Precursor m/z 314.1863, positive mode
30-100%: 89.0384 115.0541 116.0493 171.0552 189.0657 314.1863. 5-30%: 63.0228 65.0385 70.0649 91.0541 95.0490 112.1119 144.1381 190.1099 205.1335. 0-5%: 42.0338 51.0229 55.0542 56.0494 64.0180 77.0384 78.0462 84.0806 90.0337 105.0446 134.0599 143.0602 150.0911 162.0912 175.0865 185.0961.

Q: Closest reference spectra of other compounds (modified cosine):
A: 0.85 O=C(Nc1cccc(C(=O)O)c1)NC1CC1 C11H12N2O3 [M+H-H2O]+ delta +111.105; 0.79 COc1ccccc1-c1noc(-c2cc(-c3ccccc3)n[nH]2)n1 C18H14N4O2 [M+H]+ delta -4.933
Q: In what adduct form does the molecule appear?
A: [M+H]+
Q: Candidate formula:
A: C18H23N3O2
Q: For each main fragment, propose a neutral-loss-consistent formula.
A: 190.1099 C11H14N2O+; 189.0657 C10H9N2O2+; 171.0552 C10H7N2O+; 144.1381 C8H18NO+; 112.1119 C7H14N+; 95.0490 C6H7O+; 70.0649 C4H8N+; 63.0228 C5H3+
Q: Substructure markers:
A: 77.0384 = phenyl
Q: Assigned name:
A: 4-(2-METHOXYETHYL)-1-(3-PHENYL-1H-PYRAZOLE-5-CARBONYL)PIPERIDINE
Q: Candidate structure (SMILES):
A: COCCC1CCN(C(=O)c2cc(-c3ccccc3)n[nH]2)CC1
Q: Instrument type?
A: Orbitrap ID-X, MSn scans merged into one pseudo-MS2
Q: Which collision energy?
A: merged NCE 20/30/40/45/60
